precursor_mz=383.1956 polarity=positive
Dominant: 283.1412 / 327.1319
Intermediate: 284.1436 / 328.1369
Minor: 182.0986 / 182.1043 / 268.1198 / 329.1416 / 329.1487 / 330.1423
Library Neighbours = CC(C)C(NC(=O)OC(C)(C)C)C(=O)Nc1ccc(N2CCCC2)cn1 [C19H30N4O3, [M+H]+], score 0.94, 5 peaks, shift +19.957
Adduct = [M+Na]+
Formula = C20H28N2O4
Precursor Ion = C20H28N2NaO4+
Groups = amide; carbamate; benzene ring
Smiles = Cc1ccc(NC(=O)OC(C)(C)C)c2c1N(C(=O)C1CCCO1)CCC2
Instrument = Bruker timsTOF Pro 2
Collision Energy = 40 eV
Ccs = 193.4
